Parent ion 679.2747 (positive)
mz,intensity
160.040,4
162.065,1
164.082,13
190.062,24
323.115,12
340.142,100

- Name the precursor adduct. [2M+H]+
- Give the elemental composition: C17H17N5O3
- Note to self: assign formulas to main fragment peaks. 340.142 C17H18N5O3+; 323.115 C17H15N4O3+; 190.062 C9H8N3O2+; 164.082 C8H10N3O+; 160.040 C9H6NO2+
- Inferred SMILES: Cn1nc(-c2ccco2)cc1NC(=O)NCc1cccc(C(N)=O)c1
- Instrument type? Bruker timsTOF Pro 2
- Which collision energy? stepped 20/40/60 eV
- CCS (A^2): 239.0
